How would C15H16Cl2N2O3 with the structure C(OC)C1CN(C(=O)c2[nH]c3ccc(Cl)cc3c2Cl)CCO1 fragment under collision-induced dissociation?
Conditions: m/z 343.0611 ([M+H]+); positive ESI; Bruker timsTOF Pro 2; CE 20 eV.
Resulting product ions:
INTENSE (> 30 %): 132.1024 [C6H14NO2+] 211.9671 [C9H4Cl2NO+]. MODERATE (5–30 %): 311.0354 [C14H13Cl2N2O2+] 343.0617 [C15H17Cl2N2O3+]. FAINT (≤ 5 %): 100.0762 [C5H10NO+] 102.0556 [C4H8NO2+] 158.0822 [C7H12NO3+].
